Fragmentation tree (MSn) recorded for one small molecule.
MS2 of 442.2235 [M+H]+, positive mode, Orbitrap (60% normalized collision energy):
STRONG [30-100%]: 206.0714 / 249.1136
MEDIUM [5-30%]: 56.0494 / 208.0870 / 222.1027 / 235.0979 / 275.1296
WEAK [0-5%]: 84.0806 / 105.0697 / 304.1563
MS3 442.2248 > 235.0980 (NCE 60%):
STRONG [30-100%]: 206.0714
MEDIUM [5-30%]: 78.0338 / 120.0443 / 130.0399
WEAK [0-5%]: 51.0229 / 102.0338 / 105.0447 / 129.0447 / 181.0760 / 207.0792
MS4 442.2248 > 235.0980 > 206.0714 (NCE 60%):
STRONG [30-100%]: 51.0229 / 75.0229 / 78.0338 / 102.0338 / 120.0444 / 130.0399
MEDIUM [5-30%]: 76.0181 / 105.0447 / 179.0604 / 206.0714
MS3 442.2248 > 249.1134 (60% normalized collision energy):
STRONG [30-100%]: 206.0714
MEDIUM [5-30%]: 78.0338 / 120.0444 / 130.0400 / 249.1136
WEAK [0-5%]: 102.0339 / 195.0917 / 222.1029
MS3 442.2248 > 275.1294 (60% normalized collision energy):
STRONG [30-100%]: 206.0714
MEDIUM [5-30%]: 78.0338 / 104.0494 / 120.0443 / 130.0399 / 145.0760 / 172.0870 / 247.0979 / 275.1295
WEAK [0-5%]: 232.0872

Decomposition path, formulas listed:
C26H28N5O2+ -(C12H17NO2)-> C14H11N4+ -(CH3N)-> C13H8N3+
C26H28N5O2+ -(C11H15NO2)-> C15H13N4+
C26H28N5O2+ -(C9H13NO2)-> C17H15N4+
Formula: C26H27N5O2
Smiles: OC(COc1ccccc1)CN1CCN(c2nc(-c3cccnc3)nc3ccccc23)CC1
